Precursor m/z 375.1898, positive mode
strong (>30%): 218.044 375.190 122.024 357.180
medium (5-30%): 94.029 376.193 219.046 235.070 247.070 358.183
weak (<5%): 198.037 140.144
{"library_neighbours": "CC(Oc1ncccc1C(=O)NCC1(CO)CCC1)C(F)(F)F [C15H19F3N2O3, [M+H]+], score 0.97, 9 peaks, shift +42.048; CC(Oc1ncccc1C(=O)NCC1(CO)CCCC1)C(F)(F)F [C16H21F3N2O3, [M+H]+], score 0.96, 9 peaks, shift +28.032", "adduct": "[M+H]+", "neutral_mass": "374.1817", "formula": "C18H25F3N2O3", "fragments": "357.180 C18H24F3N2O2+; 235.070 C9H10F3N2O2+; 218.044 C9H7F3NO2+", "rdbe": "6", "smiles": "CC(Oc1ncccc1C(=O)NCC1(CCO)CCCCC1)C(F)(F)F", "name": "N-{[1-(2-hydroxyethyl)cyclohexyl]methyl}-2-[(1,1,1-trifluoropropan-2-yl)oxy]pyridine-3-carboxamide", "instrument": "Bruker timsTOF Pro 2", "collision_energy": "stepped 20/40/60 eV", "ccs": "179.8"}
